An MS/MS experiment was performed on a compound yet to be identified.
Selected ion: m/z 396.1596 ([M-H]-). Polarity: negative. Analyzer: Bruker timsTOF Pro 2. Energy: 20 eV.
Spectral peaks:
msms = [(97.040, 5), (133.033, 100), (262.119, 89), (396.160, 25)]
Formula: C18H27N3O5S
Groups: amide; sulfone; piperidine
Smiles: Cc1cc(NC(=O)C2CCN(C(=O)CCS(=O)(=O)C3CCCC3)CC2)no1
Name: 1-[3-(cyclopentanesulfonyl)propanoyl]-N-(5-methyl-1,2-oxazol-3-yl)piperidine-4-carboxamide
